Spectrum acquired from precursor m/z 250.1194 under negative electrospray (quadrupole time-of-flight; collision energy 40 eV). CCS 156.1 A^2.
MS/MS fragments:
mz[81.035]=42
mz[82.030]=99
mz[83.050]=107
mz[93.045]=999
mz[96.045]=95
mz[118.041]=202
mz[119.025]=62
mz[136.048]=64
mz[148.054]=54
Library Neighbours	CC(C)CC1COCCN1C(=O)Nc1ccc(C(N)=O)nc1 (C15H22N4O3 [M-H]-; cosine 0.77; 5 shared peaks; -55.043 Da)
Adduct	[M-H]-
Neutral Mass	251.1270
Candidate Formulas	C10H19F2N3S (-0.4 ppm), C12H17N3O3 (-1.3 ppm), C7H18ClN7O (+2.2 ppm), C11H22ClNO3 (-8.5 ppm); 9 CHNOPSFCl formulas within 10 ppm
Formula	C12H17N3O3
Precursor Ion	C12H16N3O3-
Fragments	119.025 C6H3N2O-, 118.041 C6H4N3-, 96.045 C5H6NO-, 93.045 C5H5N2-, 83.050 C5H7O-, 82.030 C4H4NO-, 81.035 C5H5O-
Smiles	Cc1nccnc1C(=O)NC1(CCO)CCOC1
